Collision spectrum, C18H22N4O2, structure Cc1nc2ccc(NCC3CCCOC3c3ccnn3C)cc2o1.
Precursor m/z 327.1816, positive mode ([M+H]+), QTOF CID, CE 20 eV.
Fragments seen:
Peak m/z: 95.060, 135.092, 136.100, 149.071, 161.071, 161.108, 167.118, 179.118, 187.086, 231.112, 232.122, 245.129, 327.181
Intensity: 170, 51, 43, 32, 106, 76, 65, 925, 45, 36, 136, 26, 1000
assignment: C5H7N2+, C8H11N2+, C8H12N2+, C8H9N2O+, C9H9N2O+, C10H13N2+, C9H15N2O+, C10H15N2O+, C11H11N2O+, C13H15N2O2+, C13H16N2O2+, C14H17N2O2+, C18H23N4O2+
CCS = 184.0
